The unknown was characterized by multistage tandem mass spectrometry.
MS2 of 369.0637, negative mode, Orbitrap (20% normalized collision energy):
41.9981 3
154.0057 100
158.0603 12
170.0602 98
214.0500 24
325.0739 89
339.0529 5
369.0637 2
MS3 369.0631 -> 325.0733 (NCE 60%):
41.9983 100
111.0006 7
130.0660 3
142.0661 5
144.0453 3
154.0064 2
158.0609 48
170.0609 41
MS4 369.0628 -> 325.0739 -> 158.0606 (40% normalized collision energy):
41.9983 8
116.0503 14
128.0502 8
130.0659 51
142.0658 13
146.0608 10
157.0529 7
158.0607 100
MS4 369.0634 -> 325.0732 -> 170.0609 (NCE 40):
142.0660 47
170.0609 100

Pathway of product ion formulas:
C19H14ClN2O4- -(CO2)-> C18H14ClN2O2- -(C8H6ClNO)-> C10H8NO-
C19H14ClN2O4- -(CO2)-> C18H14ClN2O2- -(C7H6ClNO)-> C11H8NO-
ADDUCT: [M-H]-
FORMULA: C19H15ClN2O4
SMILES: O=C(NC(Cc1cc(=O)[nH]c2ccccc12)C(=O)O)c1ccc(Cl)cc1
NAME: rebamipide
